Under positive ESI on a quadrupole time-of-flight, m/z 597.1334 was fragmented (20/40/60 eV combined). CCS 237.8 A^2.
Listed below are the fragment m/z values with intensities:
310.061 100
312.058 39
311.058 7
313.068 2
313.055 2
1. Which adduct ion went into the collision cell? [2M+Na]+
2. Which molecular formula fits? C16H14ClNO2
3. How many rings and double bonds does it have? 10
